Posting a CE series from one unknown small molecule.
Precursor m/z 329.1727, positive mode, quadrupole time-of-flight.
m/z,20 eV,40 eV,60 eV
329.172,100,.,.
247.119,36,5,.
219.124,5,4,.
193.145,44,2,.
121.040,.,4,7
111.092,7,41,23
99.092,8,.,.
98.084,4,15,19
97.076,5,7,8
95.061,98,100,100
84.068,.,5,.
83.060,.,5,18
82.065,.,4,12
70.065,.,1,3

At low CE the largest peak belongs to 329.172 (C16H21N6O2+); by high CE, 95.061 (C5H7N2+) is largest.
adduct: [M+H]+
fragments: 247.119 C12H15N4O2+; 193.145 C10H17N4+; 111.092 C6H11N2+; 98.084 C5H10N2+; 95.061 C5H7N2+; 83.060 C4H7N2+; 82.065 C5H8N+
formula: C16H20N6O2
smiles: c1(CN2CCN(Cc3nccn3C)CC2)nc(-c2ccco2)no1
